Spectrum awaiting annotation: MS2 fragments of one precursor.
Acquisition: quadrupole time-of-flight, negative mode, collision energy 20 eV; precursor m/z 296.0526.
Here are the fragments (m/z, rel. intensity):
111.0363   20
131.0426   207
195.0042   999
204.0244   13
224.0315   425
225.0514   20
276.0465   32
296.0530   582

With [M-H]- as the ion type, we get M = 296.0526 + 1.0073 = 297.0599.
Formula: C9H13F2N3O4S, +1.3 ppm, RDBE 4 (one of 58 candidates at 10 ppm).
Given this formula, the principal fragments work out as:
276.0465 C9H11FN3O4S-, loss of hydrogen fluoride (FH)
224.0315 C6H8F2N3O2S-, loss of C3H4O2
195.0042 C5H5F2N2O2S-, loss of C4H7NO2
131.0426 C5H5F2N2-, loss of C4H7NO4S
Parts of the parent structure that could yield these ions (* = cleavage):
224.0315 *N(C)S(=O)(=O)c1cnn(CC(F)F)c1
195.0042 *S(=O)(=O)c1cnn(CC(F)F)c1
131.0426 *c1cnn(CC(F)F)c1
Everything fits C(F)(F)Cn1cc(S(=O)(=O)N(C)C(C)C(=O)O)cn1, a C9H13F2N3O4S molecule.
